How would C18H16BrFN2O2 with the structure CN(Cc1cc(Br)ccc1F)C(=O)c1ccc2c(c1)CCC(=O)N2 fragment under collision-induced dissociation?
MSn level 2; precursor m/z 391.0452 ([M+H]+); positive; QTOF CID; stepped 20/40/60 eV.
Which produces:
major, > 30 %: m/z 186.956 174.055 391.046
moderate, 5–30 %: m/z 108.037 118.065 146.061 107.029 187.087
minor, ≤ 5 %: m/z 117.058 91.055
Collision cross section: 184.8
